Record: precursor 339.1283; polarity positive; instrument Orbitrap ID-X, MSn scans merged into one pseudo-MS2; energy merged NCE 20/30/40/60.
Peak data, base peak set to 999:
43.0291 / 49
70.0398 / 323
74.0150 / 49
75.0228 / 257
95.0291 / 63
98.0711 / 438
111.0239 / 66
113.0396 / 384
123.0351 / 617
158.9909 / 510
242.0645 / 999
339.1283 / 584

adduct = [M+H]+
fragments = 242.0645 C11H13FNO2S+; 158.9909 C6H4FO2S+; 98.0711 C4H8N3+
formula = C15H19FN4O2S
rdbe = 8
groups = sulfonamide; benzene ring; piperidine; aryl fluoride
smiles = C1CCN(S(=O)(=O)c2ccccc2F)C(c2nncn2CC)C1
name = 2-(4-ETHYL-4H-1,2,4-TRIAZOL-3-YL)-1-(2-FLUOROBENZENESULFONYL)PIPERIDINE
